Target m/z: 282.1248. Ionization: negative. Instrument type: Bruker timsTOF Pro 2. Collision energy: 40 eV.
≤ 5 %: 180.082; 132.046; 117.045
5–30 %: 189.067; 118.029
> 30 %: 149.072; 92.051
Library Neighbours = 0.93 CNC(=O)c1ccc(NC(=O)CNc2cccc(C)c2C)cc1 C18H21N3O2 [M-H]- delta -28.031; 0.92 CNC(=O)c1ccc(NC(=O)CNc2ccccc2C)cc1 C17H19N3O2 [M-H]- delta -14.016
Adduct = [M-H]-
Neutral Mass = 283.1321
Candidate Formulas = C16H17N3O2 (0.0 ppm), C11H18ClN7 (+3.0 ppm), C8H22ClN7S (-8.9 ppm), C11H23FNO4P (-9.9 ppm); 22 CHNOPSFCl formulas within 10 ppm
Formula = C16H17N3O2
Smiles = CNC(=O)c1ccc(NC(=O)CCc2cccnc2)cc1
